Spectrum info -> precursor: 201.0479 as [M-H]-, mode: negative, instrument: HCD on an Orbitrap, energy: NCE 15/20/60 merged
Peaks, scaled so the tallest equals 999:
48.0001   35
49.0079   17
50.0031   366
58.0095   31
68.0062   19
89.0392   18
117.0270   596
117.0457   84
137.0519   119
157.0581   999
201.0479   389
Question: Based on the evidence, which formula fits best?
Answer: C8H8F2N2O2
Question: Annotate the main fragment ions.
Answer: 157.0581 C7H7F2N2-, 137.0519 C7H6FN2-, 117.0457 C7H5N2-, 117.0270 C4H3F2N2-
Question: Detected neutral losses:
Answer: CO2 (carbon dioxide) to 157.0581
Question: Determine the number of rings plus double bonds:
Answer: 5
Question: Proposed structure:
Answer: O=C(O)c1cn(C2CC2)nc1C(F)F
